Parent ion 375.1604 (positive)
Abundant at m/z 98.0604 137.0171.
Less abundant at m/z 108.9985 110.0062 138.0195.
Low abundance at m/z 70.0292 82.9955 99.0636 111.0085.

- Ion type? [M+H]+
- Candidate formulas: C17H22N6O2S (+1.7 ppm), C18H24F2O6 (-2.6 ppm), C22H19FN4O (-3.1 ppm), C15H28ClFO7 (+6.3 ppm), C10H27N6O5PS (+8.0 ppm); 103 CHNOPSFCl formulas within 10 ppm
- So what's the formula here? C17H22N6O2S
- Contained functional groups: tertiary amine; morpholine; thiophene
- Structure, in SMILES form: CC(C)Cn1ncnc1CN1CCOCC1c1nc(-c2cccs2)no1
- So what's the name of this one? 4-{[1-(2-methylpropyl)-1H-1,2,4-triazol-5-yl]methyl}-3-[3-(thiophen-2-yl)-1,2,4-oxadiazol-5-yl]morpholine
- MS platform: Bruker timsTOF Pro 2
- Which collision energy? 60 eV
- CCS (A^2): 187.4
